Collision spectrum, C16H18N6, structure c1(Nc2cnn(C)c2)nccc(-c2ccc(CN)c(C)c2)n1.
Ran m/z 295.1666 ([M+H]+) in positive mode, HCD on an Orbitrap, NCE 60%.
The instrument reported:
#1 129.0698		11
#2 156.0808		32
#3 168.0682		28 C11H8N2+
#4 182.0840		15 C12H10N2+
#5 183.0918		61 C12H11N2+
#6 198.1028		100 C12H12N3+
#7 201.1024		13
#8 210.1029		73
#9 211.1106		16
#10 223.1105		17
#11 225.1139		14
#12 227.1294		23
#13 237.1138		18
#14 238.1217		14
#15 251.1293		15
#16 278.1405		13 C16H16N5+
